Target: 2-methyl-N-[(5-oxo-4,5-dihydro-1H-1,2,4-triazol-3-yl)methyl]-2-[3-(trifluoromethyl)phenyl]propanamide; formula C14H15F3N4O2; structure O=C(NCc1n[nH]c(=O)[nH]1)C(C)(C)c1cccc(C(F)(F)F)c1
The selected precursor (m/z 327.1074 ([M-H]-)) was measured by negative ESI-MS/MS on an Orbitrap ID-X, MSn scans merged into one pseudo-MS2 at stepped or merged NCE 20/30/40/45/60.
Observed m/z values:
41.9984 [100] <CNO->; 327.1070 [74] <C14H14F3N4O2->; 139.0257 [45] <C4H3N4O2->; 40.0191 [23] <C2H2N->; 129.0346 [18]; 150.0114 [14]; 96.0200 [10] <C3H2N3O->; 187.0375 [7]; 187.0735 [6] <C10H10F3->; 44.9981 [5]; 149.0408 [5]; 161.0216 [5]
